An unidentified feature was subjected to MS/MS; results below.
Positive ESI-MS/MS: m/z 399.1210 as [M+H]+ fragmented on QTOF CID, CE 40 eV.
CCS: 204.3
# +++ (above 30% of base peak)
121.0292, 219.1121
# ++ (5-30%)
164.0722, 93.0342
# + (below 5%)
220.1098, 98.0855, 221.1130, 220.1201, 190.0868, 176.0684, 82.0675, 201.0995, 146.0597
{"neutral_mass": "398.1146", "precursor_ion": "C20H20ClN4O3+", "fragments": "219.1121 C12H15N2O2+, 164.0722 C9H10NO2+, 121.0292 C7H5O2+", "formula": "C20H19ClN4O3", "rdbe": "13", "groups": "amide; phenol; tertiary amine; benzene ring; piperazine; aryl chloride", "smiles": "O=C(c1cccc(O)c1)N1CCN(Cc2nnc(-c3cccc(Cl)c3)o2)CC1"}
